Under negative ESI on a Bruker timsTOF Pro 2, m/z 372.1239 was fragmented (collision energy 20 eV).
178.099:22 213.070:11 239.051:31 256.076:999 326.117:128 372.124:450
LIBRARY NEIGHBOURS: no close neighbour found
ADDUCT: [M+HCOO]-
CANDIDATE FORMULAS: C13H19FN5O2P (-1.0 ppm), C14H21N3O4S (+1.3 ppm), C12H23FNO6P (+3.0 ppm), C19H18FNO3 (-4.2 ppm); 50 CHNOPSFCl formulas within 10 ppm
FORMULA: C14H21N3O4S
SMILES: CN(c1cccc(CNC(=O)NC2CC(O)C2)c1)S(C)(=O)=O
